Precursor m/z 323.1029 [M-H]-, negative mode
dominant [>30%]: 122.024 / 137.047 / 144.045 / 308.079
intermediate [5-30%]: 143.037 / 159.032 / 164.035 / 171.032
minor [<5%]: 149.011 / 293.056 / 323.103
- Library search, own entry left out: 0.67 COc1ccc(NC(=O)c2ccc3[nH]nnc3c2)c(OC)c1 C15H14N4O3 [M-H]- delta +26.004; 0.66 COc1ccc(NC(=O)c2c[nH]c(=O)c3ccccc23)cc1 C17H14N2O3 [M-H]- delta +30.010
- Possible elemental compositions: C11H13FN8O3 (+2.2 ppm), C18H16N2O4 (-2.6 ppm), C12H21ClN2O6 (+4.2 ppm), C7H17F4N6O2P (+4.6 ppm); 32 CHNOPSFCl formulas within 5 ppm
- Formula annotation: C18H16N2O4
- Can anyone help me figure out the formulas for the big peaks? 308.079 C17H12N2O4-; 144.045 C9H6NO-; 137.047 C7H7NO2-
- Compound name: N-(2,4-dimethoxyphenyl)-4-hydroxyquinoline-3-carboxamide
- SMILES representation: COc1ccc(NC(=O)c2c[nH]c3ccccc3c2=O)c(OC)c1
- Which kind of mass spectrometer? Orbitrap ID-X
- Which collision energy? NCE 45
